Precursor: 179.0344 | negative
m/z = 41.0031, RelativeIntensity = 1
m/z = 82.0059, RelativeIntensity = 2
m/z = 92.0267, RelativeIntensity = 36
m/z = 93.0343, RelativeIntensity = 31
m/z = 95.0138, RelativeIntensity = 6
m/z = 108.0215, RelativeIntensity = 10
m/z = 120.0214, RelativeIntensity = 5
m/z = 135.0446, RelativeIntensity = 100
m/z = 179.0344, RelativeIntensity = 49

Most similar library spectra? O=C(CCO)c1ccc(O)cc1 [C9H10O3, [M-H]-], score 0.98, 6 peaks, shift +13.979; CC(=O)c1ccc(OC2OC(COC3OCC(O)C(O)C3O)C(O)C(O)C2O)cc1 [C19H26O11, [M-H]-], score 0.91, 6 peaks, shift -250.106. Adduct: [M-H]-. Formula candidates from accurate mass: C4H9ClN4O2 (+1.5 ppm), C7H10F2OS (-2.0 ppm), C9H8O4 (-3.2 ppm), C10H9FS (+4.3 ppm). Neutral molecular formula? C9H8O4. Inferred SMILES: CC(=O)c1ccc(O)c(C(=O)O)c1. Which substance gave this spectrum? 5-Acetylsalicylic acid. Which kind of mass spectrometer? Orbitrap ID-X. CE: stepped or merged NCE 20/30/60.
